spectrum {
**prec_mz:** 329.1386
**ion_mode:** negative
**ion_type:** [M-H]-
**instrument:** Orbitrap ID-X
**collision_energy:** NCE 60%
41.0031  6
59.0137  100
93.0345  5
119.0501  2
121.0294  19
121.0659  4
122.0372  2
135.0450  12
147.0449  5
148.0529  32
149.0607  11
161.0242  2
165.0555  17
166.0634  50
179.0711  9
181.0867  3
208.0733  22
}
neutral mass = 330.1467
formula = C19H22O5
class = Phenols / Methoxyphenols
groups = ester, phenol, methoxy, benzene ring
smiles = COc1cc(CCCOC(=O)CCc2ccc(O)cc2)ccc1O
name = 3-(4-hydroxy-3-methoxyphenyl)propyl 3-(4-hydroxyphenyl)propanoate
reported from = Dendrobium plicatile
